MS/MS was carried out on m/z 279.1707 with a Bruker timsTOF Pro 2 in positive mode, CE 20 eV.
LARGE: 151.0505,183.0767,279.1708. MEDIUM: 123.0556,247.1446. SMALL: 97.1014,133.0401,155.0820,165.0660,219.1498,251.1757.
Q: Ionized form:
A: [M+H]+
Q: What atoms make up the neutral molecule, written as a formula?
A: C15H22N2O3
Q: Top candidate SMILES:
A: COCC(=O)Nc1ncccc1OCC1CCCCC1
Q: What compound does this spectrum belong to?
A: N-[3-(cyclohexylmethoxy)pyridin-2-yl]-2-methoxyacetamide
